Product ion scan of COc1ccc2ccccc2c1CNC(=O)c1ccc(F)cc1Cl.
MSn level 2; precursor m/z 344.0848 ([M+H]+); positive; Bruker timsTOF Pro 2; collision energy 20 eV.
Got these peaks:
141.0704 [0.028] [C11H9+] 156.9856 [0.207] [C7H3ClFO+] 171.0806 [1.000] [C12H11O+]
CCS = 183.6
